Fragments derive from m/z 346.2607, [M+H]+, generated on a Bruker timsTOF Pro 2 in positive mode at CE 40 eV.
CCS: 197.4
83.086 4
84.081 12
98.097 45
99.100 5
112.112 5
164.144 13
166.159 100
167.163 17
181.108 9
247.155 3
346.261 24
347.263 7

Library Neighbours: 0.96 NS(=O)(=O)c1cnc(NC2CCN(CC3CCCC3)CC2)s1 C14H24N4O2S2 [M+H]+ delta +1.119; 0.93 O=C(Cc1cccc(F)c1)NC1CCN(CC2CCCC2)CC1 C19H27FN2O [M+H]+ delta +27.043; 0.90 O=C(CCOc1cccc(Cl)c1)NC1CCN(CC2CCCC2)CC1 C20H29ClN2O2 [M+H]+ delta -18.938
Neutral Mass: 345.2529
Candidate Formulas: C19H31N5O (+1.6 ppm), C19H39NS2 (+3.0 ppm), C14H31F4N5 (+5.4 ppm), C16H35N5OS (-8.1 ppm); 9 CHNOPSFCl formulas within 10 ppm
Formula: C19H31N5O
Smiles: c1cc(NC2CCN(CC3CCCC3)CC2)nc(N2CCOCC2)n1
